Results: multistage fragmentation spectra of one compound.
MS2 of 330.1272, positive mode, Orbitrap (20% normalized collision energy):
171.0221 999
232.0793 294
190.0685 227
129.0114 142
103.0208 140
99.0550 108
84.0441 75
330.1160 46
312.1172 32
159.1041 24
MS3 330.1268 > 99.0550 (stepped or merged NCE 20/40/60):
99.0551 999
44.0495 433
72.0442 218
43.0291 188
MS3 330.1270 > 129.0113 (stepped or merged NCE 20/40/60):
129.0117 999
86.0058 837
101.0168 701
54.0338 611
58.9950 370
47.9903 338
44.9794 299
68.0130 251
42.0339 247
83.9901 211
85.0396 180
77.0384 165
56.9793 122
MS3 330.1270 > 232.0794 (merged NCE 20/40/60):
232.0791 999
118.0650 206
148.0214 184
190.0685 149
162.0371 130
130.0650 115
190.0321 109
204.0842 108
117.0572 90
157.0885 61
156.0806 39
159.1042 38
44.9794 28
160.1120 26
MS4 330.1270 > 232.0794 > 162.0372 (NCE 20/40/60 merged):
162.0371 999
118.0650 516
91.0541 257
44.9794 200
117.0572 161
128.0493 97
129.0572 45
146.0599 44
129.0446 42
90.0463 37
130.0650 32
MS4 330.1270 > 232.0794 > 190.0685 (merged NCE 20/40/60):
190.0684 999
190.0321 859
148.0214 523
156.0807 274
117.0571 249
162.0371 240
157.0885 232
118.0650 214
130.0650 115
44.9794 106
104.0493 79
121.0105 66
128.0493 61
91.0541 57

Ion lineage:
C17H20N3O2S+ -(C13H13NOS)-> C4H7N2O+
C17H20N3O2S+ -(C13H15NO)-> C4H5N2OS+
C17H20N3O2S+ -(C4H6N2O)-> C13H14NOS+ -(C4H6O)-> C9H8NS+
C17H20N3O2S+ -(C4H6N2O)-> C13H14NOS+ -(C2H2O)-> C11H12NS+
{"adduct": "[M+H]+", "formula": "C17H19N3O2S", "smiles": "C(=O)(CSc1cn(CCC)c2ccccc12)Nc1cc(C)on1"}
